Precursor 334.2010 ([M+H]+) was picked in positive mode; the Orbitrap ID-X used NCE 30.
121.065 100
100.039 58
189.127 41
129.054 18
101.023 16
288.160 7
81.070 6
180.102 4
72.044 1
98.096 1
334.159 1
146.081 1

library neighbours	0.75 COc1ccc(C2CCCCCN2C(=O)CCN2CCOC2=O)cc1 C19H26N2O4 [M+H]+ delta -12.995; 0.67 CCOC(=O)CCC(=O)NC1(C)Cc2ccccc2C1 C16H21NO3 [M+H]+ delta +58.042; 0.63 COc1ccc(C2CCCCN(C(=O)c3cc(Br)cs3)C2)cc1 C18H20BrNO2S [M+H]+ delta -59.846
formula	C19H27NO4
rdbe	7
smiles	CCOC(=O)CCC(=O)NCC1(c2ccc(OC)cc2)CCCC1
